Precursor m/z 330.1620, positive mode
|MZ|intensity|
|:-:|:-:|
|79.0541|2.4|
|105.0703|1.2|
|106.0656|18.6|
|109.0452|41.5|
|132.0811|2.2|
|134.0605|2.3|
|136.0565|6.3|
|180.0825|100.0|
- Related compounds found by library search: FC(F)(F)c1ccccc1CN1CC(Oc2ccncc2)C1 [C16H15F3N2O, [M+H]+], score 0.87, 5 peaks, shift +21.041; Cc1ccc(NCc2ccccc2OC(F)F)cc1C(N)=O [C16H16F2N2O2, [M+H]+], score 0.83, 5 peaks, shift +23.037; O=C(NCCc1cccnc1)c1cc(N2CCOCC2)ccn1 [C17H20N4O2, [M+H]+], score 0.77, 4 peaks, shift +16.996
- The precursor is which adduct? [M+H]+
- What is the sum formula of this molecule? C18H20FN3O2
- What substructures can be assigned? amide; secondary amine; benzene ring; aryl fluoride
- Give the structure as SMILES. NC(=O)C(NCCNC(=O)Cc1cccc(F)c1)c1ccccc1
- Instrument: Bruker timsTOF Pro 2
- Collision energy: 40 eV
- Collision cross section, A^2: 179.6
